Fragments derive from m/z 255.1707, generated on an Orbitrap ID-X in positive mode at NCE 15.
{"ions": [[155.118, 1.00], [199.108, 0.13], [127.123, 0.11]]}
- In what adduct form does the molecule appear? [M+H]+
- Monoisotopic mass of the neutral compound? 254.1630
- Formula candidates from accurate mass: C13H22N2O3 (+1.5 ppm), C11H24F2N2S (+2.4 ppm), C10H23FN2O4 (-3.0 ppm), C8H23ClN6O (+4.9 ppm)
- Chemical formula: C13H22N2O3
- Which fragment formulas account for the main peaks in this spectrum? 199.108 C9H15N2O3+; 155.118 C8H15N2O+; 127.123 C7H15N2+
- Structure, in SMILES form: C1(=O)NCCC12CCCCN2C(=O)OC(C)(C)C
